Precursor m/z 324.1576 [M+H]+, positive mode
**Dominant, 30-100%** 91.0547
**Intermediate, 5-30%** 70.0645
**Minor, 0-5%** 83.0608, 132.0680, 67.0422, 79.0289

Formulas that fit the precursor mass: C13H18FN7O2 (-0.9 ppm), C16H17N7O (+2.7 ppm), C20H21NO3 (-5.6 ppm), C13H27ClN3O2P (-8.1 ppm), C14H27Cl2N3O (-8.6 ppm); 35 CHNOPSFCl formulas within 10 ppm. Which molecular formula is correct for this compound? C16H17N7O. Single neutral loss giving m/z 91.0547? C9H11N7O. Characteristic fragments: 91.0547 = benzyl/tropylium; 70.0645 = pyrrolinium (proline/pyrrolidine immonium). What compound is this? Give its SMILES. C1CC(Nc2ccc3nnnn3n2)CN1C(=O)Cc1ccccc1. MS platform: Bruker timsTOF Pro 2. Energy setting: 60 eV. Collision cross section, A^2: 170.7.
